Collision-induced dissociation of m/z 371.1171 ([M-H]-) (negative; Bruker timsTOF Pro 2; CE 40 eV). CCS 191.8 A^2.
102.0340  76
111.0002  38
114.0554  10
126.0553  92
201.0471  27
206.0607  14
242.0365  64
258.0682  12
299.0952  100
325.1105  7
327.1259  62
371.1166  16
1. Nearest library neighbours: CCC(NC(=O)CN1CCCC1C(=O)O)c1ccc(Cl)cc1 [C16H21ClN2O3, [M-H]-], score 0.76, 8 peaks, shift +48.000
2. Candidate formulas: C20H21ClN2O3 (+0.8 ppm), C10H21F5N4O3S (-2.9 ppm), C18H17F5N2O (-4.6 ppm); 113 CHNOPSFCl formulas within 10 ppm
3. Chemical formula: C20H21ClN2O3
4. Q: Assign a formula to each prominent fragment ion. 299.0952 C17H16ClN2O-, 126.0553 C6H8NO2-, 102.0340 C7H4N-
5. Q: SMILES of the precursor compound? O=C(CN1CCCC1C(=O)O)NC(c1ccccc1)c1cccc(Cl)c1
